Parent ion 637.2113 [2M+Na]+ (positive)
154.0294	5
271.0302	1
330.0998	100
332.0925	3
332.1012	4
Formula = C13H17N5O2S
Rdbe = 8
Smiles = COc1ccc(-n2cnnc2SCC(=O)NC(C)C)cn1
Instrument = Bruker timsTOF Pro 2
Collision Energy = 40 eV
Ccs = 262.4
